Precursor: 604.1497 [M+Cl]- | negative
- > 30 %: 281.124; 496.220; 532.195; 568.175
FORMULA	C25H33Cl2N5O6
FRAGMENTS	568.175 C25H32Cl2N5O6-; 532.195 C25H31ClN5O6-; 496.220 C25H30N5O6-
CLASS	Organic acids and derivatives > Peptidomimetics > Hybrid peptides
NP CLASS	Amino acids and Peptides > Oligopeptides > Cyclic peptides
GROUPS	lactam; alcohol; benzene ring; pyrrolidine
NAME	actinc
SMILES	CCC1NC(=O)CC(c2ccccc2)NC(=O)C(CO)NC(=O)C(CC)NC(=O)C2C(Cl)C(Cl)CN2C1=O
MAIN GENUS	Aster
INSTRUMENT	Orbitrap ID-X
COLLISION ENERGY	NCE 20%
